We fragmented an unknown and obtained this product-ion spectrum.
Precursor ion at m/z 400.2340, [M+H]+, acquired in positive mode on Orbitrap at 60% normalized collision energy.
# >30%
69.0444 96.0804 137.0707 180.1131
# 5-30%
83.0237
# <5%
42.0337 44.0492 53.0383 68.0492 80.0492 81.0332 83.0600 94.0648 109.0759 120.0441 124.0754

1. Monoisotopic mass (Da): 399.2270
2. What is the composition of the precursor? C21H30N5O3+
3. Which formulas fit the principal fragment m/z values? 180.1131 C9H14N3O+, 137.0707 C7H9N2O+, 69.0444 C3H5N2+
4. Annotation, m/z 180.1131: C9H14N3O+
5. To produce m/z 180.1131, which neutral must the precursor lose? C12H16N2O2
6. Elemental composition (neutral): C21H29N5O3
7. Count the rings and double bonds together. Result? 10
8. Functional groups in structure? amide, tertiary amine, benzene ring, piperidine
9. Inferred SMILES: Cc1noc(C2CCN(CC(=O)Nc3ccccc3C(=O)NCC(C)C)CC2)n1
